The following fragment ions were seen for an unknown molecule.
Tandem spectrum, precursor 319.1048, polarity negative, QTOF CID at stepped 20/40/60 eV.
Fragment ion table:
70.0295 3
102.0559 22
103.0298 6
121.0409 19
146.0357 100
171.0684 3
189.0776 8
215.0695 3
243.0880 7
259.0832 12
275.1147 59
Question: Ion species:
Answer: [M-H]-
Question: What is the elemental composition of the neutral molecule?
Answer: C14H16N4O5
Question: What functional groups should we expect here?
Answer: carboxylic acid, amide, methoxy, pyridine
Question: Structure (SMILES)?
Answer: c1cccnc1-c1nc(CCNC(=O)C(C)(OC)C(=O)O)no1
